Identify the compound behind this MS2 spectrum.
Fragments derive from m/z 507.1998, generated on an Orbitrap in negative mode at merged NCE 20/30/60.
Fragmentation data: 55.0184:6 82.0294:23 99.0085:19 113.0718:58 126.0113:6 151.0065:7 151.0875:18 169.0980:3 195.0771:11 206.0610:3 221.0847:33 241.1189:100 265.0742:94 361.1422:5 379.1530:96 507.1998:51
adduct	[M-H]-
formula	C24H33ClN4O6
smiles	CCOC1OC(=O)CC1NC(=O)C1CCCN1C(=O)C(NC(=O)c1ccc(N)c(Cl)c1)C(C)(C)C
name	Belnacasan
